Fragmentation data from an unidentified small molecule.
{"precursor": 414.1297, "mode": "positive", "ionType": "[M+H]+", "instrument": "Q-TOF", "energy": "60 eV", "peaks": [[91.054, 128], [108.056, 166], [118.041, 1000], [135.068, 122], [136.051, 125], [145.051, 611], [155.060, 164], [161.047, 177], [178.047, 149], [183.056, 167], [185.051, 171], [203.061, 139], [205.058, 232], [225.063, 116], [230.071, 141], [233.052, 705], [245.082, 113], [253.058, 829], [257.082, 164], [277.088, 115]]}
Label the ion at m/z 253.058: C12H8F3N2O+
Neutral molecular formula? C19H14F3N7O
Detected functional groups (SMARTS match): amide; benzene ring; pyridine; pyrazole; trifluoromethyl
Putative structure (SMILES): Cc1ccccc1-n1ncc(C(=O)Nc2ccc(-n3nccn3)nc2)c1C(F)(F)F
